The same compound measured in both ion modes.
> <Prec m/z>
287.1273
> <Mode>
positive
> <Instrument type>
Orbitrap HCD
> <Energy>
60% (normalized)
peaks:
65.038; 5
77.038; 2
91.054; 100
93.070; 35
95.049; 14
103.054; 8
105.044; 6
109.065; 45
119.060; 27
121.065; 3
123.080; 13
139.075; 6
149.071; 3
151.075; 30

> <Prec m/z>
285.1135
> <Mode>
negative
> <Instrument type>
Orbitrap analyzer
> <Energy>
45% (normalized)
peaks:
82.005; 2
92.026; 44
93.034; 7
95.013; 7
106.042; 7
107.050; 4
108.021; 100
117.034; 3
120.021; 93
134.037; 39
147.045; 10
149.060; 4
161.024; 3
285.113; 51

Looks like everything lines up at 286.1200 from 287.1273 as [M+H]+; 286.1208 from 285.1135 as [M-H]- neutral.
Question: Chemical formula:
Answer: C17H18O4
Question: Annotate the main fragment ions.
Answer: from the [M+H]+ precursor, 151.075 C9H11O2+; 109.065 C7H9O+; 95.049 C6H7O+; 93.070 C7H9+; 91.054 C7H7+
Question: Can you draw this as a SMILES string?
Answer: COc1cccc(OC)c1CCC(=O)c1ccc(O)cc1
Question: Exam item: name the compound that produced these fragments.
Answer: Cochinchinenin A
